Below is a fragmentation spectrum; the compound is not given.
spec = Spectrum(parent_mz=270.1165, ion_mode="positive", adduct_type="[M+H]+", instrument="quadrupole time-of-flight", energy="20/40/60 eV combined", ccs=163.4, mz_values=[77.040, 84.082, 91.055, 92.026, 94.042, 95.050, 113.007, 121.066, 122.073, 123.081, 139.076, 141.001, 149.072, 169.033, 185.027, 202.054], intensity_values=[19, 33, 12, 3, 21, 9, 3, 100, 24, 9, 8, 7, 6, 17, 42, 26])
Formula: C13H19NO3S
Groups: sulfonamide; benzene ring
Smiles: O=S(=O)(NC1CC1CC)c1cccc(OCC)c1
